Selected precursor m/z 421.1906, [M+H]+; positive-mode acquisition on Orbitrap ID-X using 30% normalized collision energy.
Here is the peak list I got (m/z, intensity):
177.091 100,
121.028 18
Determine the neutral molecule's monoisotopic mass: 420.1831. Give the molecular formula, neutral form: C20H28N4O4S. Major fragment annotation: 177.091 C11H13O2+, 121.028 C7H5O2+. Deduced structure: O=S(=O)(c1cn(C)cn1)N1CCCN(C(=O)c2ccc(OCCCC)cc2)CC1.
